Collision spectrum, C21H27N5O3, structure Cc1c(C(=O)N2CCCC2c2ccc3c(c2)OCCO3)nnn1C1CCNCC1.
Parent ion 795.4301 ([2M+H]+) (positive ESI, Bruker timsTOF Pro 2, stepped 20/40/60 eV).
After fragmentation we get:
82.065	3	C5H8N+
84.081	10	C5H10N+
179.093	9	C8H11N4O+
189.091	13	C12H13O2+
218.082	3	C12H12NO3+
262.167	21	C13H20N5O+
272.127	3
301.154	15
315.146	5	C16H19N4O3+
398.219	100	C21H28N5O3+
